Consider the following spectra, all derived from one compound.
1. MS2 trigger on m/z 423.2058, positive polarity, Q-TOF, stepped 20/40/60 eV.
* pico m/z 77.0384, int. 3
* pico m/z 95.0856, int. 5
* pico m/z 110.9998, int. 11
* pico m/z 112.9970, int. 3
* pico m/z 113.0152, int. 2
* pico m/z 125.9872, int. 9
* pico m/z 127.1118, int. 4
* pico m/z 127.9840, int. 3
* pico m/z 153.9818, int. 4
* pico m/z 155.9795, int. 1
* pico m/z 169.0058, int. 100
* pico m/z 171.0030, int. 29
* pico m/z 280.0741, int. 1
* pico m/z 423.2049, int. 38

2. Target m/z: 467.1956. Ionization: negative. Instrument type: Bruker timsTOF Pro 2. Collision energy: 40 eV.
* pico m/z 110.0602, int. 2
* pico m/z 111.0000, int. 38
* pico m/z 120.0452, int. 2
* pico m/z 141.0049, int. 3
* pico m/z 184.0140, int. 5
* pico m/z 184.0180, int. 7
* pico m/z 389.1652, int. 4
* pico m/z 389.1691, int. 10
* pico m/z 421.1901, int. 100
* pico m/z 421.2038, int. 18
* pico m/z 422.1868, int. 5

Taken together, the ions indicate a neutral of 422.1985 from 423.2058 as [M+H]+; 422.1974 from 467.1956 as [M+HCOO]-.
Q: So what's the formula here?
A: C22H31ClN2O4
Q: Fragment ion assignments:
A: from the [M+H]+ precursor, 169.0058 C8H6ClO2+, 153.9818 C7H3ClO2+, 125.9872 C6H3ClO+, 110.9998 C6H4Cl+, 95.0856 C7H11+
Q: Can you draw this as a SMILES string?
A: COc1ccc(Cl)cc1C(=O)N1CCC(C(=O)NC2C(C)C(OC)C2(C)C)CC1
